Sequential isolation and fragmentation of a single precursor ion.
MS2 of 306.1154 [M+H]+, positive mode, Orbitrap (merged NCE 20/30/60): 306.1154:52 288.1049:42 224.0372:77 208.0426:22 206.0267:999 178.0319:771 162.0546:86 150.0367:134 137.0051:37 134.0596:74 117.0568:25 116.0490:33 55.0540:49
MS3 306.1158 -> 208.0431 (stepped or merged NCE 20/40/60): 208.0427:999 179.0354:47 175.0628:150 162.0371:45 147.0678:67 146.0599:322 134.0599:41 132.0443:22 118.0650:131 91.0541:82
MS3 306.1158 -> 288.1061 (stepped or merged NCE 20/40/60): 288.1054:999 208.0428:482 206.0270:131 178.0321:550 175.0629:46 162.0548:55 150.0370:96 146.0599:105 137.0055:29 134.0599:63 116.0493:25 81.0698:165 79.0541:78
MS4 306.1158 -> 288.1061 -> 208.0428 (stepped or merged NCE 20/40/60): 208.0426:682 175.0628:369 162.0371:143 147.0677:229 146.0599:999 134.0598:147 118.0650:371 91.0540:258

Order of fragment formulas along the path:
C16H20NO3S+ -(C6H10O)-> C10H10NO2S+
C16H20NO3S+ -(H2O)-> C16H18NO2S+ -(C6H8)-> C10H10NO2S+
Empirical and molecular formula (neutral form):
C16H19NO3S
Molecular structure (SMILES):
Cn1c(=O)c([S+]([O-])C2CCCCC2)c(O)c2ccccc21
